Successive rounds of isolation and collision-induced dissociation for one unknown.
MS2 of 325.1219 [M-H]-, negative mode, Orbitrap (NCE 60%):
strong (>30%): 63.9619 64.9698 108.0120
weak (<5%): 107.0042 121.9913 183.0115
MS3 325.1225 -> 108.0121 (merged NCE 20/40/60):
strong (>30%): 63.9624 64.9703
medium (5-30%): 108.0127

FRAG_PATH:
C15H21N2O4S- -(C13H15NO2)-> C2H6NO2S-
1. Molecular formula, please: C15H22N2O4S
2. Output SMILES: CCNS(=O)(=O)C1CCN(C(C(=O)O)c2ccccc2C)C1
